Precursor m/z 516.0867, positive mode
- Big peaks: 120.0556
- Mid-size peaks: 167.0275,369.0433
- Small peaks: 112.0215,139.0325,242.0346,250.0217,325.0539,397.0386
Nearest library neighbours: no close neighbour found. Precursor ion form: [M]+. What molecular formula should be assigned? C19H18N9O5S2+. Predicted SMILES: CON=C(C(=O)NC1C(=O)N2C(C(=O)O)=C(C[n+]3ccn4ncccc43)CSC12)c1nsc(N)n1. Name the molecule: Cefozopran. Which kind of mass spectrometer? Orbitrap ID-X. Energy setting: NCE 15.
